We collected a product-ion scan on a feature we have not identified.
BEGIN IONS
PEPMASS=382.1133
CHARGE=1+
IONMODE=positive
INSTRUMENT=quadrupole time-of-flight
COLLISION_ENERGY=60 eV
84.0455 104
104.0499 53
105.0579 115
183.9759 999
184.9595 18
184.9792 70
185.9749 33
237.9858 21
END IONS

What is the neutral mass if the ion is [M+H]+? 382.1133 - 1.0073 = 381.1060 Da.
The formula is C17H24BrN3O2 (+2.2 ppm, RDBE 7).
The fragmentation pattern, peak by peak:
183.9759 C7H7BrN+, loss of C10H18N2O2
105.0579 C7H7N+, loss of C10H18BrN2O2
104.0499 C7H6N+, loss of C10H19BrN2O2
84.0455 C4H6NO+, loss of C13H19BrN2O
Assign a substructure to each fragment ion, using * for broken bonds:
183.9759 *Cc1ccc(N*)cc1Br
Pretty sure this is CC(C)N1CC(C(=O)Nc2ccc(CN(C)C)c(Br)c2)CC1=O - formula checks out as C17H24BrN3O2.
